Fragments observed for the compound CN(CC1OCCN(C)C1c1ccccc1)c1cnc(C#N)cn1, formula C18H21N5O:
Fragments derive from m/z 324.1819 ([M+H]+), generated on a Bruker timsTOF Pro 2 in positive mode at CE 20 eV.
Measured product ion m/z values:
99.069/2.2
147.067/100.0 C7H7N4+
190.123/56.3 C12H16NO+
249.114/20.7 C15H13N4+
324.182/50.2 C18H22N5O+
CCS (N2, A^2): 181.8
